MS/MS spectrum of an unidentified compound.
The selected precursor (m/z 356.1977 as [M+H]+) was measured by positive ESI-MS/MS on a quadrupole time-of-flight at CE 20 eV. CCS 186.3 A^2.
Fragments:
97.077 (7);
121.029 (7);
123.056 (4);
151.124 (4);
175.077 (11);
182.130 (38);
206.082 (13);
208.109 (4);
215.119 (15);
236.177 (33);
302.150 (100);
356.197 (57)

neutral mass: 355.1896
formula: C20H25N3O3
rdbe: 10
groups: amide, benzene ring, morpholine, pyrazole
smiles: CCn1cc(C2CN(C(=O)c3ccccc3OCC3CC3)CCO2)cn1
